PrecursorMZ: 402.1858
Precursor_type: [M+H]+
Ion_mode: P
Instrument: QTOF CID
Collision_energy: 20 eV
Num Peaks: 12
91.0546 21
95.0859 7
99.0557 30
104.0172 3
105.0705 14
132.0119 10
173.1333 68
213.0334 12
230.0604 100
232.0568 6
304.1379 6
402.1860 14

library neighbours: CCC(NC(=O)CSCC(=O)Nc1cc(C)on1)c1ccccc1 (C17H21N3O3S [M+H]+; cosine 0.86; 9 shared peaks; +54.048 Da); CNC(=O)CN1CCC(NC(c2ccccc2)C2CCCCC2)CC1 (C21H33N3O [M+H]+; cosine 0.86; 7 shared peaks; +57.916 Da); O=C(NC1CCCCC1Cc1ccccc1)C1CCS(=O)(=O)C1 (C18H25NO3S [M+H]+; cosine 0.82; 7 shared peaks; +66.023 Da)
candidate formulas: C18H28FN3O4S (+0.2 ppm), C12H32N7O2PS2 (-2.8 ppm), C15H26F3N3O6 (+2.9 ppm), C21H27N3O3S (+3.0 ppm), C17H23N9OS (+9.7 ppm); 96 CHNOPSFCl formulas within 10 ppm
formula: C21H27N3O3S
fragments: 173.1333 C13H17+; 132.0119 C4H6NO2S+; 105.0705 C8H9+; 99.0557 C4H7N2O+; 91.0546 C7H7+
smiles: Cc1cc(NC(=O)CSCC(=O)NC(c2ccccc2)C2CCCCC2)no1
